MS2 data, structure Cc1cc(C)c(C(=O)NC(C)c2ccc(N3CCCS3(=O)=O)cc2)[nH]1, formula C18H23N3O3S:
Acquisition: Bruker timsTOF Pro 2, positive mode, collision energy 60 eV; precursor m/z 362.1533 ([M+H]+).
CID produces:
[77.0390, 7] <C6H5+>,[103.0549, 8] <C8H7+>,[104.0499, 20] <C7H6N+>,[104.0627, 26] <C8H8+>,[105.0700, 14] <C8H9+>,[115.0550, 7] <C9H7+>,[117.0578, 23] <C8H7N+>,[122.0609, 17] <C7H8NO+>,[130.0659, 12] <C9H8N+>,[132.0815, 100] <C9H10N+>,[143.0736, 8] <C10H9N+>,[144.0811, 7] <C10H10N+>,[145.0891, 5] <C10H11N+>,[158.0973, 14] <C11H12N+>,[160.1129, 7] <C11H14N+>,[224.0747, 22] <C11H14NO2S+>
Ion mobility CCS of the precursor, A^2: 190.9
